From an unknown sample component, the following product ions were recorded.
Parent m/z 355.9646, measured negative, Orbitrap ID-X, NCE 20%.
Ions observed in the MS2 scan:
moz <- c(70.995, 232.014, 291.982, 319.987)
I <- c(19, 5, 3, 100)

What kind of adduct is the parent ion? [M+Cl]-. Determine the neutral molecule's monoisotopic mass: 320.9950. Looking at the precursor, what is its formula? C11H7Cl2F3N3OS-. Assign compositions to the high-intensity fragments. 319.987 C11H6ClF3N3OS-. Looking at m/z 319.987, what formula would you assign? C11H6ClF3N3OS-. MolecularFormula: C11H7ClF3N3OS. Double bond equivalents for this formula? 8. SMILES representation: Cc1nnsc1C(=O)Nc1cc(C(F)(F)F)ccc1Cl.
